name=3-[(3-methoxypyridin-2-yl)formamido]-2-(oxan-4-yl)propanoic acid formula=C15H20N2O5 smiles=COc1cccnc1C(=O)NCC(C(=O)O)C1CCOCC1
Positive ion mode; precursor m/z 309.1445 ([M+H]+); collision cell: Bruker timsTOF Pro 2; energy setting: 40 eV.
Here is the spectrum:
67.055	6	C5H7+
77.039	5	C6H5+
78.034	73	C5H4N+
79.055	2	C6H7+
81.070	5	C6H9+
91.055	5	C7H7+
93.070	6	C7H9+
95.050	100	C6H7O+
95.086	2	C7H11+
97.065	10	C6H9O+
108.045	62	C6H6NO+
111.081	3	C7H11O+
136.040	61	C7H6NO2+
139.076	3	C8H11O2+
165.066	6	C8H9N2O2+
CCS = 171.1
